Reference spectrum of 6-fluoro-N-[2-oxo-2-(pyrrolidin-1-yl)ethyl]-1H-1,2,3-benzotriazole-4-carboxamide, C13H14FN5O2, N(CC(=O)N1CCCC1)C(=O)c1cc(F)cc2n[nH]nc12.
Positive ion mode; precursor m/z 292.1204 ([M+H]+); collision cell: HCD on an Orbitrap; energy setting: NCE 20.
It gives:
mz,intensity
72.0804,999
193.0521,292
221.0473,156
292.1206,38
